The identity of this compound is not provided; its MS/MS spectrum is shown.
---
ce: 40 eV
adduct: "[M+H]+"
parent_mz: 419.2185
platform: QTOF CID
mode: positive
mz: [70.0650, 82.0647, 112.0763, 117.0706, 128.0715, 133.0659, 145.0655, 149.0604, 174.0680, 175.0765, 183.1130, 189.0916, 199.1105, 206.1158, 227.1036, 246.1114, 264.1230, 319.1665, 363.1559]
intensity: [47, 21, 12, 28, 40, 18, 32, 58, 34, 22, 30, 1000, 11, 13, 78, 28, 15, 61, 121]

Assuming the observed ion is [M+H]+, M is 419.2185 - 1.0073 = 418.2112 Da.
Mass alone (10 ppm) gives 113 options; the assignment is C22H30N2O6, error +2.0 ppm, RDBE 9.
The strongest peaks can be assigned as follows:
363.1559 C18H23N2O6+, loss of butene (C4H8)
319.1665 C17H23N2O4+, loss of a Boc group, as isobutene + CO2 (C5H8O2)
227.1036 C10H15N2O4+, loss of C12H16O2
189.0916 C12H13O2+, loss of C10H18N2O4
149.0604 C9H9O2+, loss of C13H22N2O4
128.0715 C6H10NO2+, loss of C16H21NO4
70.0650 C4H8N+, loss of C18H23NO6; pyrrolinium (proline/pyrrolidine immonium)
Which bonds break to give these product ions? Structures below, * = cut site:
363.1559 *OC(=O)N1CC(OCC(=O)N2CCCC2c2cccc3c2OCCO3)C1
319.1665 *N1CC(OCC(=O)N2CCCC2c2cccc3c2OCCO3)C1
189.0916 *CCCC(*)c1cccc2c1OCCO2
149.0604 *C(*)c1cccc2c1OCCO2
Formula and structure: C22H30N2O6; CC(C)(C)OC(=O)N1CC(OCC(=O)N2CCCC2c2cccc3c2OCCO3)C1
